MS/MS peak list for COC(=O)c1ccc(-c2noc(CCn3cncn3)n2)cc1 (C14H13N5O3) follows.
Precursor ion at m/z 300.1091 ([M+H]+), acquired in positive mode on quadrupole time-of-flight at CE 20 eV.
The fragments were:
strong [above 30% of base peak]: 124.0513 / 203.0456 [C10H7N2O3+] / 231.0768 [C12H11N2O3+] / 300.1094 [C14H14N5O3+]. medium [5-30%]: 70.0404 [C2H4N3+] / 145.0402 [C8H5N2O+] / 189.0661 [C10H9N2O2+] / 268.0835 [C13H10N5O2+]. weak [below 5%]: 177.0669 [C9H9N2O2+] / 229.0719 / 246.0989.
CCS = 179.6
